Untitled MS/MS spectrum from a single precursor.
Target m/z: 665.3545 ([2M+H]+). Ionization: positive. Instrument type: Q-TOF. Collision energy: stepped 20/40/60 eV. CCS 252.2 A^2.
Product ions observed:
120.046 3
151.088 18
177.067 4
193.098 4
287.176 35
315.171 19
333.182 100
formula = C18H24N2O4
smiles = N(C)C(=O)c1ccc(NC(=O)CC2(C(=O)O)CCCCCC2)cc1
